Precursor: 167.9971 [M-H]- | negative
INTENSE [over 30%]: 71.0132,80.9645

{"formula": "C3H7NO5S", "class": "Carboxylic acids and derivatives", "np_class": "Amino acids and Peptides; Small peptides", "groups": "carboxylic acid; primary amine; sulfonic acid", "smiles": "NC(CS(=O)(=O)O)C(=O)O", "name": "L-Cysteic acid", "reported_from": "Homo sapiens", "instrument": "Orbitrap ID-X", "collision_energy": "45% (normalized)"}
